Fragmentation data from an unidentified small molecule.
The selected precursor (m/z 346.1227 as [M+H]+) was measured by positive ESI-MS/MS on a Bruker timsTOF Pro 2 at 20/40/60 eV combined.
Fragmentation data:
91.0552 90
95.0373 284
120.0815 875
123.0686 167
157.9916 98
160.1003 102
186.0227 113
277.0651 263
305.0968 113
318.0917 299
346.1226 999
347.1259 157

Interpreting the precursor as [M+H]+ gives M = 346.1227 - 1.0073, i.e. 345.1154 Da.
73 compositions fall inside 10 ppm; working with C17H19N3O3S (+2.1 ppm; RDBE 10).
Assign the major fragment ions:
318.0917 C15H16N3O3S+, loss of ethylene (C2H4)
277.0651 C13H13N2O3S+, loss of C4H7N
123.0686 C7H9NO+, loss of C10H11N2O2S
120.0815 C8H10N+, loss of C9H10N2O3S
95.0373 C5H5NO+, loss of C12H15N2O2S
Substructure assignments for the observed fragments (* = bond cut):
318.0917 *Oc1ccc(S(=O)(=O)N(CCC#N)c2cccc(C)c2)cn1
123.0686 *c1ccc(OCC)nc1
120.0815 *CN(*)c1cccc(C)c1
95.0373 *Oc1ccc(*)cn1
So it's CCOc1ccc(S(=O)(=O)N(CCC#N)c2cccc(C)c2)cn1, which fits C17H19N3O3S.
